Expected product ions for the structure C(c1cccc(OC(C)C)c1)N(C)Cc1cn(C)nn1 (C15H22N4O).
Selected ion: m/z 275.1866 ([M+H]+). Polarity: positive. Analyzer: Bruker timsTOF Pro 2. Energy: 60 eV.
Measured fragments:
small peaks (below 5%): 91.055. mid-size peaks (5-30%): 79.054. big peaks (above 30% of base peak): 77.039, 107.050.
